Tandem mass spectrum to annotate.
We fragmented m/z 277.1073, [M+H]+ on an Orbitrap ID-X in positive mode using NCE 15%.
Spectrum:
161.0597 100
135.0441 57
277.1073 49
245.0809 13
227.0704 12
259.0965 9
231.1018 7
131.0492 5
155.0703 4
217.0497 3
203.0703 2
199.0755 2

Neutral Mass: 276.0998
Precursor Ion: C15H17O5+
Fragments: 245.0809 C14H13O4+, 161.0597 C10H9O2+, 135.0441 C8H7O2+
Neutral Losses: CH4O (methanol) to 245.0809
Diagnostic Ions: 135.0441 = methylenedioxybenzyl or methoxybenzoyl
Formula: C15H16O5
Rdbe: 8
Class: Phenylpropanoids and polyketides > Kavalactones
Np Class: Shikimates and Phenylpropanoids > Styrylpyrones > Kavalactones and derivatives
Groups: lactone, methoxy, benzene ring
Name: Dihydromethysticin
Smiles: COC1=CC(=O)OC(CCc2ccc3c(c2)OCO3)C1
